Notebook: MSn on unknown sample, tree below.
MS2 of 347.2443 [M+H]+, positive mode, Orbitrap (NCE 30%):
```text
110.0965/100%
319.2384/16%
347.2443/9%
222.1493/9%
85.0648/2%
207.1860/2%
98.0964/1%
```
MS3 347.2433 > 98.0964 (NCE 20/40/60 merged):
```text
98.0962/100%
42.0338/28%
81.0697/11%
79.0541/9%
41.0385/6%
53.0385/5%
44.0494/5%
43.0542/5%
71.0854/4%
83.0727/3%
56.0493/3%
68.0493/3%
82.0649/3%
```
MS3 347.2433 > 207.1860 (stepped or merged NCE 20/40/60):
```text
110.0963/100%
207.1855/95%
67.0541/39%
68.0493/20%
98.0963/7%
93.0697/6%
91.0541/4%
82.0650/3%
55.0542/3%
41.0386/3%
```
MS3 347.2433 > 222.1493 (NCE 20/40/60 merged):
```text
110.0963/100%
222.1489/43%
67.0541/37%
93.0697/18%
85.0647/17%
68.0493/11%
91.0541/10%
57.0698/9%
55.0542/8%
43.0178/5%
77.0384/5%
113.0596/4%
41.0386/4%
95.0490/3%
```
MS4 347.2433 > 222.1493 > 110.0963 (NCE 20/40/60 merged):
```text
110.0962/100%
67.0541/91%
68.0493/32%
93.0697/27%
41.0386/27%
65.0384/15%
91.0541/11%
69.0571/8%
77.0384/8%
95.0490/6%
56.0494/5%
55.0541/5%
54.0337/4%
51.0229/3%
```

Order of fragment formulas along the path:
C19H31N4O2+ -(C13H19N3O2)-> C6H12N+
C19H31N4O2+ -(C6H11N3)-> C13H20NO2+ -(C6H8O2)-> C7H12N+
Formula: C19H30N4O2
Smiles: CC(C)(C)c1cn(C2CC3CCC(C2)N3C(=O)C2CCOCC2)nn1
